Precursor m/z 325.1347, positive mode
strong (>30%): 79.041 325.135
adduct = [M+Na]+
candidate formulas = C17H22N2OS (+0.6 ppm), C13H25ClF2O3 (-1.8 ppm), C16H24ClFO2 (+2.0 ppm), C15H24FO3P (+2.5 ppm), C15H27O2PS (-4.8 ppm); 17 CHNOPSFCl formulas within 5 ppm
formula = C17H22N2OS
precursor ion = C17H22N2NaOS+
rdbe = 8
instrument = Orbitrap ID-X
collision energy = NCE 30
